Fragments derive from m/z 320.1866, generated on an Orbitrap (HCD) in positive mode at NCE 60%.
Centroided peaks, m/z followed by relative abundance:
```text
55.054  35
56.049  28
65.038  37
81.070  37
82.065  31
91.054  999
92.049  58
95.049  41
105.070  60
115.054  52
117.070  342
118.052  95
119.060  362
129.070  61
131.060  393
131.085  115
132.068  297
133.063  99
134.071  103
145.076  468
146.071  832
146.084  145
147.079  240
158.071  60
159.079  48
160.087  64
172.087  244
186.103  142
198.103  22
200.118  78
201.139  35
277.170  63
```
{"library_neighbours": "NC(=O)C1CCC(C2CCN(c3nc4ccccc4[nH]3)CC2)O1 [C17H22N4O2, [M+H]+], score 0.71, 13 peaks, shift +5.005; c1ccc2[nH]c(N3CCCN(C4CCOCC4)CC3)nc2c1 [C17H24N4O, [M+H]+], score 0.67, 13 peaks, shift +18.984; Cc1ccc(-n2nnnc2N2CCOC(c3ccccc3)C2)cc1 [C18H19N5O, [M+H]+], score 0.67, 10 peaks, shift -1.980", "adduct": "[M+H]+", "candidate_formulas": "C19H21N5 (-1.2 ppm), C16H30FNS2 (-3.3 ppm), C16H27F2NOS (+3.7 ppm), C8H23F2N7O4 (+4.3 ppm); 9 CHNOPSFCl formulas within 5 ppm", "formula": "C19H21N5", "fragments": "131.085 C10H11+, 129.070 C10H9+, 117.070 C9H9+, 105.070 C8H9+, 91.054 C7H7+", "smiles": "c1ccc(CC2CCN(c3nnnn3-c3ccccc3)CC2)cc1"}
